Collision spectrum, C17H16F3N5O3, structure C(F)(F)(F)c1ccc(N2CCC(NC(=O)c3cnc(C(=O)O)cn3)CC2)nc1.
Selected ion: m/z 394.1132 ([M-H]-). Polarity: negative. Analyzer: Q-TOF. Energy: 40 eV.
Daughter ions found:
79.0307:100 122.0352:22 124.0511:2 161.0330:30 176.0827:9 213.0583:5 214.0595:30 224.0427:3 267.1036:4 270.0857:21 290.1045:2 310.1109:11 330.1178:62 350.1231:30
Collision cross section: 207.7
